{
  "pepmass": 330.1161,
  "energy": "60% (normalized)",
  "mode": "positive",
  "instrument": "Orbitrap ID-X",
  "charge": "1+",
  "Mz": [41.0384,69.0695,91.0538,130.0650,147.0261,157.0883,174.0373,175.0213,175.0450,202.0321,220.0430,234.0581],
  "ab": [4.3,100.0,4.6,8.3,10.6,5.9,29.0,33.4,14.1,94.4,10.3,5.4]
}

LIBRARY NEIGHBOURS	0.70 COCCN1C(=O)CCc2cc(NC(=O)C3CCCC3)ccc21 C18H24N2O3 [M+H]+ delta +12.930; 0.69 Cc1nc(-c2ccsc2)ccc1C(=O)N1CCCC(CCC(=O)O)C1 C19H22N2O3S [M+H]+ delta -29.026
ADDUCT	[M+H]+
CANDIDATE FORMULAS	C18H19NO3S (+0.8 ppm), C8H15ClF3N9 (-0.9 ppm), C12H22Cl2FN3O2 (+4.6 ppm); 28 CHNOPSFCl formulas within 5 ppm
FORMULA	C18H19NO3S
SMILES	c1(-c2ccccc2)cc(C(=O)OC)c(NC(=O)C2CCCC2)s1
